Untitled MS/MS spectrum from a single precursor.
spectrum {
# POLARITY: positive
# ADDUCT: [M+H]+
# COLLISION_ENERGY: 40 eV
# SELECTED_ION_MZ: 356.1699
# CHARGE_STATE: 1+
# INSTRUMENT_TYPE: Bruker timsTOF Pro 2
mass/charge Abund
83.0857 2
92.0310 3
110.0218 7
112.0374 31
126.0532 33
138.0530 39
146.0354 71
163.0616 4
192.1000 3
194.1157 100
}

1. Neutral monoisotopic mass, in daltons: 355.1620
2. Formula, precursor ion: C16H21F3N5O+
3. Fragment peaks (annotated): 194.1157 C9H15F3N+; 146.0354 C7H4N3O+; 138.0530 C5H7F3N+; 126.0532 C4H7F3N+; 112.0374 C3H5F3N+
4. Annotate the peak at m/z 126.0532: C4H7F3N+
5. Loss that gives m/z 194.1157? C7H6N4O
6. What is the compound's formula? C16H20F3N5O
7. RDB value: 8
8. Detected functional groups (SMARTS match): amide; tertiary amine; piperidine; pyrazole; pyrimidine; trifluoromethyl
9. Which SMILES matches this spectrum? C1CN(CC(F)(F)F)CCC1C(C)NC(=O)c1cc2ncccn2n1
10. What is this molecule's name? N-{1-[1-(2,2,2-trifluoroethyl)piperidin-4-yl]ethyl}pyrazolo[1,5-a]pyrimidine-2-carboxamide
